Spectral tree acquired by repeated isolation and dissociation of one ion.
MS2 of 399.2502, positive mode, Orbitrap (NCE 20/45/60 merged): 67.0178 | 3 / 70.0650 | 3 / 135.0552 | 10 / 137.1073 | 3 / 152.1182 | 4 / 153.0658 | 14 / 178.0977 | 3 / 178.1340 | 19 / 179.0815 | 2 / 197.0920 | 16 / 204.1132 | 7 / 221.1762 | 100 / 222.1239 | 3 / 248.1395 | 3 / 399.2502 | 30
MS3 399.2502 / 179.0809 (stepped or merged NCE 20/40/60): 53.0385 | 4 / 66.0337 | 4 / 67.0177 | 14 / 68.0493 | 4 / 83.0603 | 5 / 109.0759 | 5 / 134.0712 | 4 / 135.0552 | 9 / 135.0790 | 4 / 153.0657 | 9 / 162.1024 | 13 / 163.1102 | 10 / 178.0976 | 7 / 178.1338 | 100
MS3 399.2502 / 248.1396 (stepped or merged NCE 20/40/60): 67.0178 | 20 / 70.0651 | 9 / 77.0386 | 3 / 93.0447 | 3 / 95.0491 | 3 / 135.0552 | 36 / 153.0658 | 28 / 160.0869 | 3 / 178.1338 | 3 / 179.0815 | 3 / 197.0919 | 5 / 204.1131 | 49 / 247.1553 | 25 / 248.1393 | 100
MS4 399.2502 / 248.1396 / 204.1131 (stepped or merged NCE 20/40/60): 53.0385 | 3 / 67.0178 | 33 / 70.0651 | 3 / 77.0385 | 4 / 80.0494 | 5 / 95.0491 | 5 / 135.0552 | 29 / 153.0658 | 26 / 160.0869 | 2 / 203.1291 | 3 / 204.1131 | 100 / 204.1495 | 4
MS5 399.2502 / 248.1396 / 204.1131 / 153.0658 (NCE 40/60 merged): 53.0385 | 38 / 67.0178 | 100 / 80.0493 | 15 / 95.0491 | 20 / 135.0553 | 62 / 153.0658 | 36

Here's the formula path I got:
C21H31N6O2+, minus C12H20N4 gives C9H11N2O2+
C21H31N6O2+, minus C8H13N3 gives C13H18N3O2+, minus C2H4O gives C11H14N3O+
adduct: [M+H]+
formula: C21H30N6O2
smiles: Cc1cc(N2CCN(C(=O)c3n[nH]c4c3CC(C)OC4C)CC2)nc(C(C)C)n1
